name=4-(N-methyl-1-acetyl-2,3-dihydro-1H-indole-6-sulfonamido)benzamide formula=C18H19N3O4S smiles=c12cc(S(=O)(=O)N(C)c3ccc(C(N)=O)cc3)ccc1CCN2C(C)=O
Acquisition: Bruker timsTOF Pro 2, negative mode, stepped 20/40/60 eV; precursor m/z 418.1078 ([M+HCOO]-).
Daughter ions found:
159.068=47 181.017=15 181.020=23[C8H7NO2S-] 181.023=13 283.127=27 330.091=100[C16H16N3O3S-] 330.099=19 372.101=81[C18H18N3O4S-]
